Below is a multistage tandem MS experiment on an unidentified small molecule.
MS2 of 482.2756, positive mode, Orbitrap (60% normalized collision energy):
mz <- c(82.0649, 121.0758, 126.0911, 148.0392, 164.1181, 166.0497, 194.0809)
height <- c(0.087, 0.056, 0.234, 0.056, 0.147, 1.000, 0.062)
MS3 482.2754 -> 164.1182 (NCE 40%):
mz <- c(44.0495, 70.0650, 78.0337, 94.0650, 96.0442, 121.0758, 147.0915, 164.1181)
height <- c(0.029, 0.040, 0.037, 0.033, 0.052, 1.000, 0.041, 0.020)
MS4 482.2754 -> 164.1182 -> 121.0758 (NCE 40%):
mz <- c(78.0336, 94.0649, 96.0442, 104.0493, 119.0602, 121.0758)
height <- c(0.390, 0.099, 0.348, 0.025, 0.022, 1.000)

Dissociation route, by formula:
C26H36N5O4+ -(C17H22N2O4)-> C9H14N3+ -(C2H5N)-> C7H9N2+
{"adduct": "[M+H]+", "formula": "C26H35N5O4", "smiles": "CCOC(=O)c1[nH]c(C)c(C(=O)N2CCC(CC(=O)N3CCN(c4ccccn4)CC3)CC2)c1C"}
